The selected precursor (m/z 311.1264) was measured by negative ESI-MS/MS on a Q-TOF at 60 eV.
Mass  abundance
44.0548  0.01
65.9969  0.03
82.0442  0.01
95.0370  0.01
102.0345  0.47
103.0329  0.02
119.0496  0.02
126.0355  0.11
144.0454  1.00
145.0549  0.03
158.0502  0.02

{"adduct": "[M-H]-", "neutral_mass": "312.1335", "candidate_formulas": "C15H16N6O2 (+0.6 ppm), C12H17FN6O3 (-3.0 ppm), C13H21N4O3P (-4.6 ppm); 39 CHNOPSFCl formulas within 10 ppm", "formula": "C15H16N6O2", "fragments": "144.0454 C9H6NO-, 126.0355 C9H4N-, 65.9969 C3NO-", "smiles": "CCn1cnnc1CNC(=O)Nc1cc(-c2ccccc2)on1"}
